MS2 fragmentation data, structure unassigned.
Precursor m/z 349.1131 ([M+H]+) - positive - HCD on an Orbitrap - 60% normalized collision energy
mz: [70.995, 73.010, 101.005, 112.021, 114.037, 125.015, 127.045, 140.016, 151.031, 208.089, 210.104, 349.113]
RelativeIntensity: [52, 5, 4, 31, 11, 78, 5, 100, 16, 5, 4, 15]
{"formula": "C18H21ClN2OS", "smiles": "Cc1nc(C)c(C(=O)N2CCCCC(c3ccc(Cl)cc3)C2)s1"}
